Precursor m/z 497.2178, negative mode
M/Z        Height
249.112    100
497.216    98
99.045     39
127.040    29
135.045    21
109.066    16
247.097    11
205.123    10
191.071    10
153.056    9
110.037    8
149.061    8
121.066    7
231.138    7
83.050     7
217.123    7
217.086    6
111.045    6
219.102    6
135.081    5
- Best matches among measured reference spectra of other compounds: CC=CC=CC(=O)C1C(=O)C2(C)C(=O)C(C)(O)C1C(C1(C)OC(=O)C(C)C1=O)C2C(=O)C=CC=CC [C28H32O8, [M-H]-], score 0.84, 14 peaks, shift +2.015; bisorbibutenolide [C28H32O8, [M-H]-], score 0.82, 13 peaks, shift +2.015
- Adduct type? [M-H]-
- Formula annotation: C28H34O8
- Precursor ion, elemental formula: C28H33O8-
- To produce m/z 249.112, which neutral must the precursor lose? C14H16O4
- Which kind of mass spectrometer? Orbitrap ID-X, MSn scans merged into one pseudo-MS2
- Energy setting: stepped or merged NCE 20/40/45/60
